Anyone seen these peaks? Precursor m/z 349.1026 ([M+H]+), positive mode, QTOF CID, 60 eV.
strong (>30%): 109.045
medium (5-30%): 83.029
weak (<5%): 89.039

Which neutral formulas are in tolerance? C11H25ClN2O4S2 (+2.6 ppm), C17H17FN2O3S (+2.7 ppm), C19H15F3O3 (-5.8 ppm), C14H21FN2O3S2 (-7.0 ppm), C10H22FN2O6PS (+9.5 ppm); 108 CHNOPSFCl formulas within 10 ppm
Empirical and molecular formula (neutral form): C17H17FN2O3S
Precursor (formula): C17H18FN2O3S+
Any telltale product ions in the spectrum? 109.045 = fluorobenzyl
Write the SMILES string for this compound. CCN(Cc1cccc(F)c1)S(=O)(=O)Cc1noc2ccccc12
